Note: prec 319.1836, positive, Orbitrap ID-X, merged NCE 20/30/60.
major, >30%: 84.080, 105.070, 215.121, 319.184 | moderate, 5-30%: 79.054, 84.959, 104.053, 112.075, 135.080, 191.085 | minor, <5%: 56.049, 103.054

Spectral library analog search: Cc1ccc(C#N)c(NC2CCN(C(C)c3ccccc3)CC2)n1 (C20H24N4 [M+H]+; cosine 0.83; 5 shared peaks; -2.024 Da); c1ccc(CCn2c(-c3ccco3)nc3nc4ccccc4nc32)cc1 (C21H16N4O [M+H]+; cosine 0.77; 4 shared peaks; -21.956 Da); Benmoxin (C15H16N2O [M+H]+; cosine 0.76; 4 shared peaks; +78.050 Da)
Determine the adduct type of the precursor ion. [M+H]+
What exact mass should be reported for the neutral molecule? 318.1766
Based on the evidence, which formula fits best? C18H26N2OS
Fragment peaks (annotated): 215.121 C10H19N2OS+; 135.080 C9H11O+; 112.075 C6H10NO+; 105.070 C8H9+; 104.053 C4H10NS+; 103.054 C8H7+; 84.080 C5H10N+; 79.054 C6H7+
Do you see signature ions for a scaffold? 84.080 = tetrahydropyridinium (piperidine type)
Canonical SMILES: CC(c1ccccc1)N1CCCC(C(=O)N2CCSCC2)C1
